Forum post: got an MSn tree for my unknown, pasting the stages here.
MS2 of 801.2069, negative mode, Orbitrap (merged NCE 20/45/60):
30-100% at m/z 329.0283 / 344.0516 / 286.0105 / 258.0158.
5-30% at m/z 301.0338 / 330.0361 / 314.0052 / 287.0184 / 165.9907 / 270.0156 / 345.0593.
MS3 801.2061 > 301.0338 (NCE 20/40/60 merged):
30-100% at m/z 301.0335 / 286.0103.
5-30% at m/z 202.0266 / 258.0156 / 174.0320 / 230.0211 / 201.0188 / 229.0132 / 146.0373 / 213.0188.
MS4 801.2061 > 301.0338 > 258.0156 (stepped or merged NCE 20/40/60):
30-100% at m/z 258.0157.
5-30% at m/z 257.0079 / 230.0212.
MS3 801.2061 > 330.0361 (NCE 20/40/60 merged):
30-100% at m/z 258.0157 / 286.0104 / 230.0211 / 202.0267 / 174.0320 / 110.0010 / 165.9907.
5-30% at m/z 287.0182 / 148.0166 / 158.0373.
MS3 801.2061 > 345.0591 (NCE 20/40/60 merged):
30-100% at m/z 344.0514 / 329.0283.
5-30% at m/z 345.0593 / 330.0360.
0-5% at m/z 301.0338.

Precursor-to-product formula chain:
C34H41O22- -(C19H32O15)-> C15H9O7- -(C2H3O)-> C13H6O6-
C34H41O22- -(C18H31O14)-> C16H10O8-
C34H41O22- -(C17H28O14)-> C17H13O8-
Q: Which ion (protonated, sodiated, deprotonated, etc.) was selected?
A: [M-H]-
Q: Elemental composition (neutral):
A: C34H42O22
Q: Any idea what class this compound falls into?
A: Flavonoid glycosides
Q: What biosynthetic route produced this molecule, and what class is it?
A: Shikimates and Phenylpropanoids > Flavonoids > Flavonols
Q: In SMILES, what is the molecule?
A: C1(O)C(COC2OC(CO)C(O)C(O)C2O)OC(Oc2c(-c3ccc(O)c(OC)c3)oc3cc(O)c(OC)c(O)c3c2=O)C(OC2OCC(O)(CO)C2O)C1O
Q: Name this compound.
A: 3-O-[b-D-Apiofuranosyl-(1-2)-[b-D-glucopyranosyl-(
